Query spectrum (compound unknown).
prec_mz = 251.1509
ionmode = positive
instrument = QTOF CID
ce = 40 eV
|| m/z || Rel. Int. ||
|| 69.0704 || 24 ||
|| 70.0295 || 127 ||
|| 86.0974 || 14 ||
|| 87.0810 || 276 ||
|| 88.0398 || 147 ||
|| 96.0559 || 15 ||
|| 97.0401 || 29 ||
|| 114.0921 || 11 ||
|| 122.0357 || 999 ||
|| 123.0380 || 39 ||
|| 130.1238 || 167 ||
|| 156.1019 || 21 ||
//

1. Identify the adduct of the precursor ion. [M+H]+
2. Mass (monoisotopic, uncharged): 250.1430
3. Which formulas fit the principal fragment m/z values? 130.1238 C7H16NO+, 122.0357 C5H4N3O+, 88.0398 C3H6NO2+, 87.0810 C5H11O+, 70.0295 C3H4NO+
4. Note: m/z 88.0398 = C3H6NO2+
5. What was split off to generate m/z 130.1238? C5H3N3O
6. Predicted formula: C12H18N4O2
7. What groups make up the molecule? urea, morpholine
8. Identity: 2,2,3-trimethyl-N-(pyridazin-4-yl)morpholine-4-carboxamide
9. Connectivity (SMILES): CC1N(C(=O)Nc2ccnnc2)CCOC1(C)C
